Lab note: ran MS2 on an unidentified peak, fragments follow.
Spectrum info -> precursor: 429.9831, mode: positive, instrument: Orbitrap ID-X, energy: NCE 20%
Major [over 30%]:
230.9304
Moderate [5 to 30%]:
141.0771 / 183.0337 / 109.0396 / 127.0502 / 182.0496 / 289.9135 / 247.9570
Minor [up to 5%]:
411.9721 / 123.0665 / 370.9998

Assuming [M+H]+, subtracting the adduct gives 429.9831 - 1.0073 = 428.9758 Da for the neutral.
Allowing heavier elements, C13H12IN5O2S fits at +0.4 ppm (RDBE 10).
Taking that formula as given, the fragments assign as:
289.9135 C8H5INOS+, loss of C5H8N4O
247.9570 C7H7INO+, loss of C6H6N4OS
230.9304 C7H4IO+, loss of C6H9N5OS
183.0337 C6H7N4OS+, loss of C7H6INO
182.0496 C6H8N5S+, loss of C7H5IO2
141.0771 C5H9N4O+, loss of C8H4INOS
109.0396 C5H5N2O+, loss of C8H8IN3OS
Parts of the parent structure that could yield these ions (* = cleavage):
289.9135 *C(=S)NC(=O)c1ccccc1I
247.9570 *NC(=O)c1ccccc1I
230.9304 *C(=O)c1ccccc1I
183.0337 *C(=S)NNC(=O)c1cc(C)[nH]n1
This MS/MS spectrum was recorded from Cc1cc(C(=O)NNC(=S)NC(=O)c2ccccc2I)n[nH]1, which has the formula C13H12IN5O2S.
